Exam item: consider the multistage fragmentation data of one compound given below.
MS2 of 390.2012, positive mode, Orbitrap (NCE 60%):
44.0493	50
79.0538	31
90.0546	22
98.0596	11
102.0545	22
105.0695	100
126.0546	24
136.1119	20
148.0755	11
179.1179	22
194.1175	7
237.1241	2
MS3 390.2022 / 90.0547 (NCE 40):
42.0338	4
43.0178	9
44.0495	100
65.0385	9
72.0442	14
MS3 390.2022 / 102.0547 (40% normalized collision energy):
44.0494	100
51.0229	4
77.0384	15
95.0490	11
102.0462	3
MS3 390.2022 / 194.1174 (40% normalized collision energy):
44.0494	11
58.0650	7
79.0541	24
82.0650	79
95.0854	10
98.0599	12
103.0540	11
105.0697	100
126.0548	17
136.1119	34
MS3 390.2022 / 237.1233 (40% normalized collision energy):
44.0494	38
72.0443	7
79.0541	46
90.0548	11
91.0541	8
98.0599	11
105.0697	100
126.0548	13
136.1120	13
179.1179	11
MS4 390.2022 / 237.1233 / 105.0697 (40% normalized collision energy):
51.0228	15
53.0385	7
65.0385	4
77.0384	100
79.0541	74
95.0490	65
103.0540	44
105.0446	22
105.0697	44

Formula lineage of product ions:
C20H28N3O5+, minus C17H20N2O3 gives C3H8NO2+
C20H28N3O5+, minus C16H20N2O3 gives C4H8NO2+
C20H28N3O5+, minus C9H12N2O3 gives C11H16NO2+
C20H28N3O5+, minus C8H11NO2 gives C12H17N2O3+, minus C4H8N2O3 gives C8H9+
Precursor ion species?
[M+H]+
Write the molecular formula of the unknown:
C20H27N3O5
Top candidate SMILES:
COc1cccc(NC(=O)N2C3CCC2CC2(C3)CN(C)C(=O)CO2)c1OC
